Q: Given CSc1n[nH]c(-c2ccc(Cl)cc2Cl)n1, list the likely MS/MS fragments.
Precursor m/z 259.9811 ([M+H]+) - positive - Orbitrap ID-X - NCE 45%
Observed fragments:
<peaks>
- 171.972 1.00
- 244.958 0.36 C8H5Cl2N3S+
- 89.017 0.31
- 259.981 0.22 C9H8Cl2N3S+
- 62.006 0.16
- 43.029 0.13
- 74.006 0.09
- 186.983 0.05
- 159.972 0.05
- 73.993 0.05
- 185.975 0.05
- 46.995 0.05 CH3S+
- 164.001 0.04
- 211.978 0.04 C8H4Cl2N3+
- 213.994 0.03 C8H6Cl2N3+
- 170.964 0.03
- 152.014 0.03
- 202.936 0.02
- 158.977 0.02
- 204.964 0.02
</peaks>
